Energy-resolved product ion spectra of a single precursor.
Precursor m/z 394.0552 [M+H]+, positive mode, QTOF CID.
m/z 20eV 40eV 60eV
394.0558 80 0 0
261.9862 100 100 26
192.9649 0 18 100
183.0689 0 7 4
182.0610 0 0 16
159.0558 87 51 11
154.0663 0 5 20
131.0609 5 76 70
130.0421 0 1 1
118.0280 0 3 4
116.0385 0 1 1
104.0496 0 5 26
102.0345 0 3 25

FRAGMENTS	261.9862 C12H9BrNO+; 182.0610 C12H8NO+; 159.0558 C9H7N2O+; 154.0663 C11H8N+; 131.0609 C8H7N2+; 104.0496 C7H6N+; 102.0345 C7H4N+
FORMULA	C20H16BrN3O
SMILES	CN(C(=O)c1ccc(-c2ccccc2Br)n1C)c1cccc(C#N)c1
